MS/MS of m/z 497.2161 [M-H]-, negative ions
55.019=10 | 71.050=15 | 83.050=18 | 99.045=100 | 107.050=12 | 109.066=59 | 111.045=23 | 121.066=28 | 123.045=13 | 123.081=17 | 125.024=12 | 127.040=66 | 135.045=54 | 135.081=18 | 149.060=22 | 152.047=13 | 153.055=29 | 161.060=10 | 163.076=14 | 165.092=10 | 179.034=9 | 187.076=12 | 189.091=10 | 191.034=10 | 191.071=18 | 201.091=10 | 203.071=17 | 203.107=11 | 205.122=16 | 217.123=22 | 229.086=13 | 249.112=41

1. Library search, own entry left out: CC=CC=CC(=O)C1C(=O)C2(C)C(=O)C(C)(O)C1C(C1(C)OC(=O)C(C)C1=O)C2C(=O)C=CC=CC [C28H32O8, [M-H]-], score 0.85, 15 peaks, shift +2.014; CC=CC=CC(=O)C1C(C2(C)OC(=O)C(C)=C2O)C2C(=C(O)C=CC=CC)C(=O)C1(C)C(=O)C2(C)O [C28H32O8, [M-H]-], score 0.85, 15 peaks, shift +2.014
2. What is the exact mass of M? 498.2254
3. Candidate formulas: C26H33F3O6 (+0.9 ppm), C14H28F6N10O3 (-3.3 ppm), C28H34O8 (-4.0 ppm), C24H33ClF2N4O3 (+4.9 ppm); 138 CHNOPSFCl formulas within 5 ppm
4. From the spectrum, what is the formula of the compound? C28H34O8
5. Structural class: Organoheterocyclic compounds > Dihydrofurans
6. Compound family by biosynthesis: Polyketides / Aromatic polyketides / Sorbicilinoids
7. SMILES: CC=CC=CC(O)=C1C(=O)C2(C)C(=O)C(C)(O)C1C(C1(C)OC(=O)C(C)=C1O)C2C(=O)CCC=CC
8. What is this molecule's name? Dihydrotrichotetronine
9. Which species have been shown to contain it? Trichoderma citrinoviride
10. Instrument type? Orbitrap ID-X
11. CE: 60% (normalized)
